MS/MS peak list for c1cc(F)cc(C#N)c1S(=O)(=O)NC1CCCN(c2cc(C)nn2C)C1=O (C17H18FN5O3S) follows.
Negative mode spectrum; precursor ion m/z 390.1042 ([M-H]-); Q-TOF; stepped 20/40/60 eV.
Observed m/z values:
100.019 12
120.026 55
135.036 4
183.987 41
198.998 12
362.108 5
390.104 100
